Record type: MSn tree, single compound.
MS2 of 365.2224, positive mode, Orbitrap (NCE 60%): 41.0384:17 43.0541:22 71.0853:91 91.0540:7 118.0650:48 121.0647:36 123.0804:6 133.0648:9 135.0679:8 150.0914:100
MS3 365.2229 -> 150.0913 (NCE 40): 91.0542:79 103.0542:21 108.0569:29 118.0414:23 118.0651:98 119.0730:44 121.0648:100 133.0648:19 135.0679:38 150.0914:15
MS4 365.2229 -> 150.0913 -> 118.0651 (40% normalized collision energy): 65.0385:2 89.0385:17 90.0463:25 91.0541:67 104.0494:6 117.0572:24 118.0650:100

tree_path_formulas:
C23H29N2O2+ -(C14H17NO)-> C9H12NO+ -(CH4O)-> C8H8N+
Fragmented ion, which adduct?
[M+H]+
Formula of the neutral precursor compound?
C23H28N2O2
Candidate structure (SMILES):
CCC(CC)C(=O)NCC(c1ccc(OC)cc1)c1c[nH]c2ccccc12
